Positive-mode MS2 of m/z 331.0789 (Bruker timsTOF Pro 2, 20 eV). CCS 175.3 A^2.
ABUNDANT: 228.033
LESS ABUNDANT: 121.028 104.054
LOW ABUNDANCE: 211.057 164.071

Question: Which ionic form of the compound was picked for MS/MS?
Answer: [M+H]+
Question: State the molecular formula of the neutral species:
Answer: C13H18N2O4S2
Question: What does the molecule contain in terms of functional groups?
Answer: amide, phenol, sulfonamide, thioether, benzene ring
Question: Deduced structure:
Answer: O=C(NCCS(=O)(=O)N1CCSCC1)c1ccccc1O
